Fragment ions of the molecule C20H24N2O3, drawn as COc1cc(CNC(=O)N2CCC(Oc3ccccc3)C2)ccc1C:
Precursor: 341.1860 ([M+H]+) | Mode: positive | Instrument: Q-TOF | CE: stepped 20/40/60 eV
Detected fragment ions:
70.066 (9), 77.040 (12), 79.055 (7), 91.055 (14), 103.055 (11), 105.071 (14), 107.050 (2), 119.050 (10), 120.057 (16), 135.081 (100), 147.081 (5), 162.056 (7), 164.108 (51), 173.061 (3), 190.087 (30), 341.187 (37)
CCS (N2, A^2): 187.5
